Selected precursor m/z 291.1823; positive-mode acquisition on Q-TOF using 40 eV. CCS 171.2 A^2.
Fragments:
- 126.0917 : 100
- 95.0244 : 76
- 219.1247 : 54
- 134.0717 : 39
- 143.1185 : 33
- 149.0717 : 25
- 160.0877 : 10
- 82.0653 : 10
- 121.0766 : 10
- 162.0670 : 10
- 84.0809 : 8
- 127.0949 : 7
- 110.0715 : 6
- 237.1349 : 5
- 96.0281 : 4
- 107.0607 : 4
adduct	[M+H]+
formula	C15H22N4O2
smiles	CN1CCC(CNC(=O)c2ccnn2C2CCC2)CC1=O
